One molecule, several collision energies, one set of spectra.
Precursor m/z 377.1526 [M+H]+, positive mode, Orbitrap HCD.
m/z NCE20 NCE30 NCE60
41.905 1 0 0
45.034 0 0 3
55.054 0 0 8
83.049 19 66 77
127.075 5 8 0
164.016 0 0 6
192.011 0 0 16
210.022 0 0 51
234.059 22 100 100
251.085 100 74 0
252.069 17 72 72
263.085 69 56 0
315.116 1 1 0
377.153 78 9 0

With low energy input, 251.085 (C12H15N2O2S+) is the prominent product ion; with high energy input, 234.059 (C12H12NO2S+) is.
formula: C19H24N2O4S
name: 3-{1,4-DIOXA-8-AZASPIRO[4.5]DECANE-8-CARBONYL}-2-METHYL-5-PROPYL-4H,5H-THIENO[3,2-C]PYRIDIN-4-ONE
smiles: CCCn1ccc2sc(C)c(C(=O)N3CCC4(CC3)OCCO4)c2c1=O
